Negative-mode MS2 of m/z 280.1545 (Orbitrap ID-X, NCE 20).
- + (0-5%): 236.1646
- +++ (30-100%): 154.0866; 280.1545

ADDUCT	[M-H]-
FORMULA	C15H23NO4
FRAGMENTS	154.0866 C8H12NO2-
GROUPS	carboxylic acid; amide; piperidine
SMILES	O=C(O)C1CC12CCN(C(=O)CCC1CCCO1)CC2
